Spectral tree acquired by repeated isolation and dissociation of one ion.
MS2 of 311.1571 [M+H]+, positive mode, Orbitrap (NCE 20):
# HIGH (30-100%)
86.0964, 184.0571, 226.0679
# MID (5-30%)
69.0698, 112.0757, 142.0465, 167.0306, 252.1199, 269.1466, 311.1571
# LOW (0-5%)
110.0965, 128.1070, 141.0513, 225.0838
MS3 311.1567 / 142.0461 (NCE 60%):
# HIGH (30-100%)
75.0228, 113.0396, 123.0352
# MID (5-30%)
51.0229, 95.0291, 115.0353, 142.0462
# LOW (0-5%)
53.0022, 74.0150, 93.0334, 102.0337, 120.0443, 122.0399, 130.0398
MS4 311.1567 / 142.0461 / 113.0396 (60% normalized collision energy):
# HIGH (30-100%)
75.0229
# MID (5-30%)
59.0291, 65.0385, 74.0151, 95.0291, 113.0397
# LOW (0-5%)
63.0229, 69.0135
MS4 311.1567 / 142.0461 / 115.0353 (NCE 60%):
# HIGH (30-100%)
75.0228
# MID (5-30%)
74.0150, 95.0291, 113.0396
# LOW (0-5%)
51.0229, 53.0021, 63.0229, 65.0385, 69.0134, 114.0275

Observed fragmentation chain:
C16H21F2N2O2+, minus C9H15NO2 gives C7H6F2N+, minus CHN gives C6H5F2+
Question: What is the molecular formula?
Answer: C16H20F2N2O2
Question: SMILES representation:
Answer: CC(=O)NC(CC(=O)NC1CCCC1)c1c(F)cccc1F
Question: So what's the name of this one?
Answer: N-cyclopentyl-3-(2,6-difluorophenyl)-3-acetamidopropanamide
